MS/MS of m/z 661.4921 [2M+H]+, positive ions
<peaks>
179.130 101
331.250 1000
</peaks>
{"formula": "C19H30N4O", "fragments": "331.250 C19H31N4O+; 179.130 C9H15N4+", "smiles": "CC1(C)CCCCC1CC(=O)NCc1nnc(C2CC2)n1C1CC1", "instrument": "Bruker timsTOF Pro 2", "collision_energy": "40 eV", "ccs": "262.8"}
